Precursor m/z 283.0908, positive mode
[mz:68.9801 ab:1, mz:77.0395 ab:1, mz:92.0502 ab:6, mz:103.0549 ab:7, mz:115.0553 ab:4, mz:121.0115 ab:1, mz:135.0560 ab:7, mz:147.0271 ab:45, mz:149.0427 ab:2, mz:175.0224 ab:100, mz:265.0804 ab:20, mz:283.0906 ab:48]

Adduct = [M+H]+
Formula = C16H14N2OS
Neutral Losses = H2O (water) to 265.0804
Groups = amide; benzene ring; pyridine; thiophene
Name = 3-methyl-N-(3-methylpyridin-2-yl)-1-benzothiophene-2-carboxamide
Smiles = Cc1cccnc1NC(=O)c1sc2ccccc2c1C
Instrument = Bruker timsTOF Pro 2
Collision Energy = stepped 20/40/60 eV
Ccs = 162.3
